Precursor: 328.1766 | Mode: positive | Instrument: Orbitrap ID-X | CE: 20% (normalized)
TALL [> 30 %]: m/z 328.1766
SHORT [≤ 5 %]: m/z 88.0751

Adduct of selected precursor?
[M+H]+
Give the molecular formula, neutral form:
C17H21N5O2
Present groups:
alcohol; benzene ring; pyrimidine
Canonical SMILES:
n1c(-c2cccc(C)c2)nn2c(N(CCO)CCO)cc(C)nc12
Which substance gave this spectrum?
2-[(2-HYDROXYETHYL)[5-METHYL-2-(3-METHYLPHENYL)-[1,2,4]TRIAZOLO[1,5-A]PYRIMIDIN-7-YL]AMINO]ETHAN-1-OL
